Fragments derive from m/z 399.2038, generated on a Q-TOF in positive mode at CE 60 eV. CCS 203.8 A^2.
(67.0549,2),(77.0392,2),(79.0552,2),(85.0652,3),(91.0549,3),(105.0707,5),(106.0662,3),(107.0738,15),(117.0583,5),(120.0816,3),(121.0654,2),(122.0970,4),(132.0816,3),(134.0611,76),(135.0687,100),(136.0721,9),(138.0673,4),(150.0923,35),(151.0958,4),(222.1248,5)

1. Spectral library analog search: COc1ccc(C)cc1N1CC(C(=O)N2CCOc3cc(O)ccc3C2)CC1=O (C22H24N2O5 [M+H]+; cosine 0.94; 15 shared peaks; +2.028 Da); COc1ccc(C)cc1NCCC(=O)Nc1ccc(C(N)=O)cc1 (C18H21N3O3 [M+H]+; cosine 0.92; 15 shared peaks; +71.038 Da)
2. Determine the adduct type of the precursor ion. [M+H]+
3. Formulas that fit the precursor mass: C19H31N2O5P (-1.3 ppm), C21H26N4O4 (+2.8 ppm), C9H23F5N10O2 (+10.0 ppm); 87 CHNOPSFCl formulas within 10 ppm
4. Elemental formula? C21H26N4O4
5. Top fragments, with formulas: 150.0923 C9H12NO+, 134.0611 C8H8NO+, 107.0738 C7H9N+
6. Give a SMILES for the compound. COc1ccc(C)cc1N1CC(C(=O)Nc2cnn(CC3CCCO3)c2)CC1=O
